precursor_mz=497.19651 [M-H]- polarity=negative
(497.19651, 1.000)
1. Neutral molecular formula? C32H26N4O2
2. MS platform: Orbitrap ID-X
3. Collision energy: 20% (normalized)
